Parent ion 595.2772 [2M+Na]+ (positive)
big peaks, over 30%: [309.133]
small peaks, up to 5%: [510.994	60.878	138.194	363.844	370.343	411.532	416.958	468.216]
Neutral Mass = 286.1430
Formula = C15H18N4O2
Precursor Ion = C30H36N8NaO4+
Fragments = 309.133 C15H18N4NaO2+
Instrument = Bruker timsTOF Pro 2
Collision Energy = 40 eV
Ccs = 254.0
